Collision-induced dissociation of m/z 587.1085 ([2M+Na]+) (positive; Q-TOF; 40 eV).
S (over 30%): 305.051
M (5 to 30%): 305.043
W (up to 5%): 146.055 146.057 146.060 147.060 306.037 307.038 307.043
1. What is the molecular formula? C11H11FN4O2S
2. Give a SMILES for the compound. O=S(=O)(c1ccc(F)cc1)N1CCCn2ncnc21
